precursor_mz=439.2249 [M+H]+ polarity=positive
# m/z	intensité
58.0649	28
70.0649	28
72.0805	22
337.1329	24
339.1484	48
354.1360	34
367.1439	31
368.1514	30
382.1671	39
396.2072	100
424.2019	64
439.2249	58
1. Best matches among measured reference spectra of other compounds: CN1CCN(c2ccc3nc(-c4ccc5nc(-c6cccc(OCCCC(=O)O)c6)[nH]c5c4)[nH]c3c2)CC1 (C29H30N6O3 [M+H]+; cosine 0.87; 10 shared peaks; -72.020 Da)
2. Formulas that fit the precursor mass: C26H26N6O (+1.9 ppm), C24H31N4O2P (-1.9 ppm), C21H40FO2PS2 (-3.5 ppm), C16H32FN6O5P (+4.7 ppm); 68 CHNOPSFCl formulas within 5 ppm
3. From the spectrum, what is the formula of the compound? C26H26N6O
4. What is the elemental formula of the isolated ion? C26H27N6O+
5. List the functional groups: methoxy, tertiary amine, aniline nitrogen, benzene ring, piperazine, imidazole
6. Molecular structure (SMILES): COc1ccc(-c2nc3ccc(-c4nc5ccc(N6CCN(C)CC6)cc5[nH]4)cc3[nH]2)cc1
7. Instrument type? Orbitrap ID-X
8. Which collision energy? 60% (normalized)
